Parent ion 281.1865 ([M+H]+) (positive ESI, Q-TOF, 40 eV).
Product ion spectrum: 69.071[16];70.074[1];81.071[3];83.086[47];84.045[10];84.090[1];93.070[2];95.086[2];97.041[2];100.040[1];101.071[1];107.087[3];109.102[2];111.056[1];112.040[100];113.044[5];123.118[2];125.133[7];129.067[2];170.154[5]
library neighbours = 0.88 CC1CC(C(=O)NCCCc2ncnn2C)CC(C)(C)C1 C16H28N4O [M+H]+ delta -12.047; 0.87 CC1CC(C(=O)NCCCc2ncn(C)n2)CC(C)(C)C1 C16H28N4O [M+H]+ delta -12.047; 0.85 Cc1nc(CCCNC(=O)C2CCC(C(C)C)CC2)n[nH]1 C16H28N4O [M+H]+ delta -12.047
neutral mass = 280.1787
formula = C15H24N2O3
fragments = 125.133 C9H17+, 112.040 C5H6NO2+, 84.045 C4H6NO+, 83.086 C6H11+, 69.071 C5H9+
groups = amide; methoxy
name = N-[(3-methoxy-1,2-oxazol-5-yl)methyl]-3,3,5-trimethylcyclohexane-1-carboxamide
smiles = COc1cc(CNC(=O)C2CC(C)CC(C)(C)C2)on1
